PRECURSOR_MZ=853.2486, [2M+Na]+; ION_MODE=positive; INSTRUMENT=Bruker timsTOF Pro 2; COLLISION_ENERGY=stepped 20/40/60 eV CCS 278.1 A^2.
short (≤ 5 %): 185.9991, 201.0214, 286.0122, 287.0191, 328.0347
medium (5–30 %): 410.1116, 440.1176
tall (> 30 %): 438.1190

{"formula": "C17H20F3N5O2S"}
